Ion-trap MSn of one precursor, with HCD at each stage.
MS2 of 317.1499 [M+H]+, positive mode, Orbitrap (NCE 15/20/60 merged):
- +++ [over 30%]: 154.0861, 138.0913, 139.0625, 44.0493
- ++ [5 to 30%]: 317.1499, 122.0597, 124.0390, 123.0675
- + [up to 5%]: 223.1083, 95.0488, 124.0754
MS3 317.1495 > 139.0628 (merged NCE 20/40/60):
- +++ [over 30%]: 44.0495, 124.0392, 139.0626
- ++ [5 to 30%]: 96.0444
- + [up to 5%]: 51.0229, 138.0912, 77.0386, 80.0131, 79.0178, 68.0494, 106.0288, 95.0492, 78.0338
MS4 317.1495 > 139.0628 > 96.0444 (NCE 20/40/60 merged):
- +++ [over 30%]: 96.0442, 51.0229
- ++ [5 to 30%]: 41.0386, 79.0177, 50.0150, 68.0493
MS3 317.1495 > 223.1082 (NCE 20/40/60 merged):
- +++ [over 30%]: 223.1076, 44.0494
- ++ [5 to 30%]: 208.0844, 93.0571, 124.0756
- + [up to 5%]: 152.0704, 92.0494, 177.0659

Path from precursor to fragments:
C17H21N2O4+ -(C10H12NO2)-> C7H9NO2+ -(C2H3O)-> C5H6NO+
C17H21N2O4+ -(C6H6O)-> C11H15N2O3+
Question: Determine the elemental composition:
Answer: C17H20N2O4
Question: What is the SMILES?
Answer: COc1ccc(NC(=O)NCCOc2ccccc2)c(OC)c1
